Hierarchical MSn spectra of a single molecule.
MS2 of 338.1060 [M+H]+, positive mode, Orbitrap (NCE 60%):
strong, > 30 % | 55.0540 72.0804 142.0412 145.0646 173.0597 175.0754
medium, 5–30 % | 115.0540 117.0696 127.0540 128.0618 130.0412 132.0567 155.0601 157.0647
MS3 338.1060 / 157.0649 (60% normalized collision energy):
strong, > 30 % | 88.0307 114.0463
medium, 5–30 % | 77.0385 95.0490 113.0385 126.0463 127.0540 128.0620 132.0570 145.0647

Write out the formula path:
C16H20NO5S+, minus C5H11NO4S gives C11H9O+
Question: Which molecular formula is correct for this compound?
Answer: C16H19NO5S
Question: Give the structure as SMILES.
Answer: COc1ccc(S(=O)(=O)NC(C(=O)O)C(C)C)c2ccccc12
